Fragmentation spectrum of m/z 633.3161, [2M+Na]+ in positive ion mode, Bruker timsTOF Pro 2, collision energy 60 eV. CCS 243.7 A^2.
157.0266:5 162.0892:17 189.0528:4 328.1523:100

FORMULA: C17H23NO4
SMILES: COC(C(=O)N1CCCCC1CCC(=O)O)c1ccccc1
